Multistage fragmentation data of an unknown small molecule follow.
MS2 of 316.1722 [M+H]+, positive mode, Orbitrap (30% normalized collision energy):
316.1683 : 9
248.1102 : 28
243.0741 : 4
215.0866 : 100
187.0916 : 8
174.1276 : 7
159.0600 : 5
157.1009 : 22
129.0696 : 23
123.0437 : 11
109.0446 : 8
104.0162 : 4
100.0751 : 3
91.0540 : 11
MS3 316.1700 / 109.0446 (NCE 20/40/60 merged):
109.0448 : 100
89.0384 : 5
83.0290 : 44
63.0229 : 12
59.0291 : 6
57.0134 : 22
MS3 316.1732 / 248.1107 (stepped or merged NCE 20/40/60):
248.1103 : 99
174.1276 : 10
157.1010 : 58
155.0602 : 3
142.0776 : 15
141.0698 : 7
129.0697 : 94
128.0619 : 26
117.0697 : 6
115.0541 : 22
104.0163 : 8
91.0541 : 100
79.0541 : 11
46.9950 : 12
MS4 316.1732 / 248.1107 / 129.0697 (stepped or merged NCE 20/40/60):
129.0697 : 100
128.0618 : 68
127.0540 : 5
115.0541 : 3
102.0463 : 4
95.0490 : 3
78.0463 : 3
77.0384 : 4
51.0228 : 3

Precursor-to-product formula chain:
C19H26NOS+, minus C5H8 gives C14H18NOS+, minus C4H9NOS gives C10H9+
What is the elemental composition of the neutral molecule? C19H25NOS
Predicted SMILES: C1N(C(=O)CSC2CCCC2)CC12CC(c1ccccc1)C2
